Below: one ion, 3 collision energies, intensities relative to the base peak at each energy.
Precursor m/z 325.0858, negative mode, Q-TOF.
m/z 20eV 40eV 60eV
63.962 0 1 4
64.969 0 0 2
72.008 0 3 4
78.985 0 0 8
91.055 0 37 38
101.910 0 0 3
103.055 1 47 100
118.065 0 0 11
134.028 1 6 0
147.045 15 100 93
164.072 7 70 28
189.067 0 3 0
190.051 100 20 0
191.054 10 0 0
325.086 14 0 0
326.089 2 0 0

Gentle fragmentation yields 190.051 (C10H8NO3-) as the main ion, while stronger fragmentation makes 103.055 (C8H7-) the main ion.
1. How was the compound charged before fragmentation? [M-H]-
2. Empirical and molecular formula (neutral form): C14H18N2O5S
3. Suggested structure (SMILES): O=C(O)C(Cc1ccccc1)NC(=O)N1CCS(=O)(=O)CC1
